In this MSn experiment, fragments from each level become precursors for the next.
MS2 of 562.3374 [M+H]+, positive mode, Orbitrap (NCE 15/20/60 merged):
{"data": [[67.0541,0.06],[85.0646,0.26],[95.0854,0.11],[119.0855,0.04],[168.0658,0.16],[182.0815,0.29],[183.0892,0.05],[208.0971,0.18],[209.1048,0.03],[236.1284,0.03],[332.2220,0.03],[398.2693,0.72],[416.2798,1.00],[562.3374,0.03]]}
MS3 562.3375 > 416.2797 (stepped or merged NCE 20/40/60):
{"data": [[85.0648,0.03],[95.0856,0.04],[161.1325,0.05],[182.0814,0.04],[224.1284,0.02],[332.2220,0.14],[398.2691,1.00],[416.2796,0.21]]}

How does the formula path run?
C31H48NO8+ -(C6H10O4)-> C25H38NO4+
What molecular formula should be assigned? C31H47NO8
Class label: Sesquiterpenoids
Compound: 3'-Deoxytalopiericidin A1
Resolved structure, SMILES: CC=C(C)C(O)C(C)C=C(C)C=CCC(C)=CCc1nc(OC)c(OC)c(OC2OC(C)C(O)C(O)C2O)c1C
